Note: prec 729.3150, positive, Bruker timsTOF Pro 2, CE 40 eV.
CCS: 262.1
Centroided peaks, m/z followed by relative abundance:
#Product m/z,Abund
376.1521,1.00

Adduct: [2M+Na]+
Formula: C21H23NO4
Precursor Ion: C42H46N2NaO8+
Fragments: 376.1521 C21H23NNaO4+
